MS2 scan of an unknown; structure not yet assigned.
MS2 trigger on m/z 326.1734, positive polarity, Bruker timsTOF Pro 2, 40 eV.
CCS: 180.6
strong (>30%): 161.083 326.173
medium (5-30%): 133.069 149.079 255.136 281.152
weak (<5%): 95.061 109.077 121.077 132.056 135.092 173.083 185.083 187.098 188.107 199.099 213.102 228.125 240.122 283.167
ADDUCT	[M+H]+
FORMULA	C16H19N7O
SMILES	Cn1cc(C2CN(c3ccnc4c3cnn4C)CC2C(N)=O)cn1
NAME	(3R,4S)-4-(1-methyl-1H-pyrazol-4-yl)-1-{1-methyl-1H-pyrazolo[3,4-b]pyridin-4-yl}pyrrolidine-3-carboxamide
